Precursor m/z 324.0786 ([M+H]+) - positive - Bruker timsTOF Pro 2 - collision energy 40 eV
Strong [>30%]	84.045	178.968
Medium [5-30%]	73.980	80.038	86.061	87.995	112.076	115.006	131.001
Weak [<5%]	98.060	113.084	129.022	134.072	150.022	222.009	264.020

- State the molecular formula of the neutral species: C11H18ClN3O4S
- Functional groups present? methoxy; sulfonamide; morpholine; pyrazole; aryl chloride
- Proposed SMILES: COCCC1COCCN1S(=O)(=O)c1c(Cl)cnn1C
- Identity: 4-[(4-chloro-1-methyl-1H-pyrazol-5-yl)sulfonyl]-3-(2-methoxyethyl)morpholine
